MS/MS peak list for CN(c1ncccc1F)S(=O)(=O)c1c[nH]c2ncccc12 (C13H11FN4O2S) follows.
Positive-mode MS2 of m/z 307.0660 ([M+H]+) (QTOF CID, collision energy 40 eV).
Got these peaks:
91.0424 6
98.0406 9
117.0454 7
118.0532 100
125.0515 4
127.0671 21
133.0402 26
181.0078 5
